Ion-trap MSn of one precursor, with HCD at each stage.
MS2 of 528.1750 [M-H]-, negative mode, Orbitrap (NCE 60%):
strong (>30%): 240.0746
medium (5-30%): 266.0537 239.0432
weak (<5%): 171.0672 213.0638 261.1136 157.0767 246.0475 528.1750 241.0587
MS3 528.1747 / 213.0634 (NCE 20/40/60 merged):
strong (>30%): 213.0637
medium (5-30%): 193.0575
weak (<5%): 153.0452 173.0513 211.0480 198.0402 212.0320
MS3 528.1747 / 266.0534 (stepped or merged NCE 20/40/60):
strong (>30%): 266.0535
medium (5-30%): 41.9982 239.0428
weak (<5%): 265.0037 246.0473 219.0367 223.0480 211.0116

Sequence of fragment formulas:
C28H21F3N7O-, minus C18H13N5O gives C10H8F3N2-
Q: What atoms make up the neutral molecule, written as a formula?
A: C28H22F3N7O
Q: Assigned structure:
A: Cc1cn(-c2cc(NC(=O)c3ccc(C)c(Nc4nccc(-c5cccnc5)n4)c3)cc(C(F)(F)F)c2)cn1
Q: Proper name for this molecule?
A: Nilotinib
